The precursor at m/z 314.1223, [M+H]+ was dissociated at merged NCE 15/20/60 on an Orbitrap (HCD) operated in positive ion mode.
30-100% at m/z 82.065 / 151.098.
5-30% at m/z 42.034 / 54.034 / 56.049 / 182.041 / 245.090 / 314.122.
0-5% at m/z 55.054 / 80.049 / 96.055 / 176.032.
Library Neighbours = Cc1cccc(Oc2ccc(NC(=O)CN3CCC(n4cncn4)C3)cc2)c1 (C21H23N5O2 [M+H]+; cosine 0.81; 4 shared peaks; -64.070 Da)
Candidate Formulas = C13H14F3N5O (-0.1 ppm), C12H25Cl2N3S (+1.3 ppm), C13H22F3NS2 (+1.4 ppm), C8H20FN7OS2 (-1.5 ppm), C11H19N7S2 (+2.2 ppm); 19 CHNOPSFCl formulas within 5 ppm
Formula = C13H14F3N5O
Fragments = 151.098 C7H11N4+; 82.065 C5H8N+; 54.034 C3H4N+
Smiles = FC(F)(F)c1cc(OC2CN(CCn3nccn3)C2)ccn1
